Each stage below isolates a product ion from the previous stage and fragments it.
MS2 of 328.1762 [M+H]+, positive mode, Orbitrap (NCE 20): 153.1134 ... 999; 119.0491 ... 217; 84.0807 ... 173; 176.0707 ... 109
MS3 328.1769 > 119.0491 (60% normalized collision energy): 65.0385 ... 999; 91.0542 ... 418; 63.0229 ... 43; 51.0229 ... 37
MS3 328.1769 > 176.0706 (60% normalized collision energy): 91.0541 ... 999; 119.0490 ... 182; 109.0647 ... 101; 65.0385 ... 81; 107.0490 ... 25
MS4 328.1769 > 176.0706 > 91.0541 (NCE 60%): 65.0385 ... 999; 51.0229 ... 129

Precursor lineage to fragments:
C17H22N5O2+ -(C9H15N5O)-> C8H7O+
C17H22N5O2+ -(C7H12N4)-> C10H10NO2+ -(C3H3NO2)-> C7H7+
Neutral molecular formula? C17H21N5O2. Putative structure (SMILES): Cc1ccccc1C(=O)NCC(=O)N1CCCC(n2cncn2)C1.
